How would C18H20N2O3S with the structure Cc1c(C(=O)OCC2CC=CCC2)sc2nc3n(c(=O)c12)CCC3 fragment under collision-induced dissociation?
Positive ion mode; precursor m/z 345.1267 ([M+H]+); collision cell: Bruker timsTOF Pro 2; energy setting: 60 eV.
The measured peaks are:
251.0488 : 100 [C11H11N2O3S+]; 207.0593 : 86 [C10H11N2OS+]; 140.0174 : 27; 205.0436 : 20 [C10H9N2OS+]; 184.0072 : 19; 152.0171 : 15; 196.0068 : 14
CCS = 188.9
